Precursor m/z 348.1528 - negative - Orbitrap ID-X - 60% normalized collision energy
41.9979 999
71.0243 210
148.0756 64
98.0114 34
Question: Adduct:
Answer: [M-H]-
Question: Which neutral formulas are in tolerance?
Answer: C18H21F2N3O2 (-0.3 ppm), C13H22ClF2N7 (+2.1 ppm), C11H21F2N9S (-2.3 ppm), C15H22F3N3O3 (-3.6 ppm); 24 CHNOPSFCl formulas within 5 ppm
Question: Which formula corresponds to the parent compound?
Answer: C18H21F2N3O2
Question: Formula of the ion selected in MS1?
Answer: C18H20F2N3O2-
Question: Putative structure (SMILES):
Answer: O=C(CCc1ccccc1)NCc1nc(C2CCC(F)(F)CC2)no1
